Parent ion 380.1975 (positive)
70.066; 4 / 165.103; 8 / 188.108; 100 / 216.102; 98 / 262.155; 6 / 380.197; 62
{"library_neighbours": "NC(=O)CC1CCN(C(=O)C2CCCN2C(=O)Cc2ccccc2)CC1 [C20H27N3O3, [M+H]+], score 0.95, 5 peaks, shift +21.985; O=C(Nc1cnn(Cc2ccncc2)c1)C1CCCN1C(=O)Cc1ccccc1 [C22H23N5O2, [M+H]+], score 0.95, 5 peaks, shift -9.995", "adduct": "[M+H]+", "candidate_formulas": "C15H31ClN5O2P (-0.4 ppm), C22H25N3O3 (+1.7 ppm), C15H30N3O6P (+7.9 ppm), C27H25NO (-8.9 ppm); 59 CHNOPSFCl formulas within 10 ppm", "formula": "C22H25N3O3", "name": "2-phenyl-1-{2-[3-(pyridin-2-yloxy)pyrrolidine-1-carbonyl]pyrrolidin-1-yl}ethan-1-one", "smiles": "O=C(C1CCCN1C(=O)Cc1ccccc1)N1CCC(Oc2ccccn2)C1", "instrument": "Bruker timsTOF Pro 2", "collision_energy": "20 eV", "ccs": "182.1"}
